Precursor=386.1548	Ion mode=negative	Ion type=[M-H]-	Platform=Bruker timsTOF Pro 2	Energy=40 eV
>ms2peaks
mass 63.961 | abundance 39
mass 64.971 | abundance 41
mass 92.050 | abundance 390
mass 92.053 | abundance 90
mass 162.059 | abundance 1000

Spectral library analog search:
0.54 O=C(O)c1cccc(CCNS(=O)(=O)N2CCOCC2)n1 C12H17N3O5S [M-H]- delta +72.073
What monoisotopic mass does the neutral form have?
387.1617
Based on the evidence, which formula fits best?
C20H25N3O3S
For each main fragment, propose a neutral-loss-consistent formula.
162.059 C6H12NO2S-, 92.053 C3H10NS-, 92.050 C6H6N-, 64.971 HO2S-, 63.961 O2S-
Which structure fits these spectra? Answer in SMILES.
O=C(NCCc1ccccn1)c1cccc(S(=O)(=O)N2CCCCCC2)c1
